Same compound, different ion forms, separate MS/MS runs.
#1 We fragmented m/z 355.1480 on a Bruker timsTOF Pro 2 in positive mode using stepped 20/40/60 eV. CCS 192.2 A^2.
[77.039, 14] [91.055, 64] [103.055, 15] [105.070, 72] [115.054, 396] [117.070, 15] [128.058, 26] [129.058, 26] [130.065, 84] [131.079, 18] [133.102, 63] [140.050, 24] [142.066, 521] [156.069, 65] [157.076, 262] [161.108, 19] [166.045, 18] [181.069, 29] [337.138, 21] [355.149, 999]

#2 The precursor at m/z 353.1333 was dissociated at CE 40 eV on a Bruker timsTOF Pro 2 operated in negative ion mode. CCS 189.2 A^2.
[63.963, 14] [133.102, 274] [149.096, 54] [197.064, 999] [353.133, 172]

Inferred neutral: 354.1407 from 355.1480 as [M+H]+, 354.1406 from 353.1333 as [M-H]-
{"formula": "C20H22N2O2S", "fragments": "from the [M+H]+ precursor, 157.076 C10H9N2+, 156.069 C10H8N2+, 142.066 C10H8N+, 130.065 C9H8N+, 115.054 C9H7+", "smiles": "CC(C)(C)c1ccc(S(=O)(=O)NCc2nccc3ccccc23)cc1", "name": "4-tert-butyl-N-[(isoquinolin-1-yl)methyl]benzene-1-sulfonamide"}
